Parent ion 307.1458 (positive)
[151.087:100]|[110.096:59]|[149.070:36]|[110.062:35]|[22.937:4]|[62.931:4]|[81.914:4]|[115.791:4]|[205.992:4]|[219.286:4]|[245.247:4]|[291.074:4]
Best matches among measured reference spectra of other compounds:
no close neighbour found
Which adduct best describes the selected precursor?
[M+H-NH3]+
Theoretical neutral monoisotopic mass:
323.1645
Candidate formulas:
C9H22FN9OS (-0.4 ppm), C16H22FN3O3 (+1.7 ppm), C16H22F5N (-6.7 ppm), C24H21N (-7.2 ppm); 27 CHNOPSFCl formulas within 10 ppm
What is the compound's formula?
C16H22FN3O3
For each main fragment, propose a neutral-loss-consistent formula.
151.087 C8H11N2O+; 149.070 C8H9N2O+; 110.096 C7H12N+
Fragment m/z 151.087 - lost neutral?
C8H9FO2
Anyone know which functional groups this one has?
amide; imide; tertiary amine; urea; benzene ring; piperidine; aryl fluoride
Structure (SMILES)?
CC(C(=O)NC(N)=O)N1CCCC(OCc2ccccc2F)C1
Common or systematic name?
{2-[(3S)-3-[(2-fluorophenyl)methoxy]piperidin-1-yl]propanoyl}urea
Which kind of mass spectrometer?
Bruker timsTOF Pro 2
Energy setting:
40 eV
Collision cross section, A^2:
171.1
